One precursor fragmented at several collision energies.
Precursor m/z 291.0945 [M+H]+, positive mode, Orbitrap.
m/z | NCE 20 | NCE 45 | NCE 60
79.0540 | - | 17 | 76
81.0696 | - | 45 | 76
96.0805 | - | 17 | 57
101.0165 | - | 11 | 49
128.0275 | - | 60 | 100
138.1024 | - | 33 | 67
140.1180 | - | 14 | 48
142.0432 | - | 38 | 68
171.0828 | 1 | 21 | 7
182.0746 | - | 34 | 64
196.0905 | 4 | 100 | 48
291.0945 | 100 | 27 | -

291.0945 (C10H19N4O2S2+) dominates at low energy and 128.0275 (C4H6N3S+) at high energy.
Fragmentation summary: 196.0905 C9H14N3S+, 182.0746 C8H12N3S+, 142.0432 C5H8N3S+, 128.0275 C4H6N3S+, 101.0165 C3H5N2S+, 96.0805 C6H10N+, 81.0696 C6H9+, 79.0540 C6H7+
Best-fit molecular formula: C10H18N4O2S2
Structure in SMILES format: Cc1nsc(N2CCCCC2CNS(C)(=O)=O)n1
